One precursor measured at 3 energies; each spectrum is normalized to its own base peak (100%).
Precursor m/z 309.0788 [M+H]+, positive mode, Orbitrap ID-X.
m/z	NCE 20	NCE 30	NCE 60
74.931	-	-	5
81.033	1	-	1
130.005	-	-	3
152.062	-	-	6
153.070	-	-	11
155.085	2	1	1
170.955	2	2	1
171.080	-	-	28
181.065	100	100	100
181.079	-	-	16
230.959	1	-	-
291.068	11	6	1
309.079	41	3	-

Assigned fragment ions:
291.068 C18H12ClN2+; 181.065 C13H9O+; 153.070 C12H9+
Chemical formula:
C18H13ClN2O
Proper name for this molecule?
N-(5-chloro-2-pyridinyl)-1,2-dihydro-5-acenaphthylenecarboxamide
Inferred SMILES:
O=C(Nc1ccc(Cl)cn1)c1ccc2c3c(cccc13)CC2
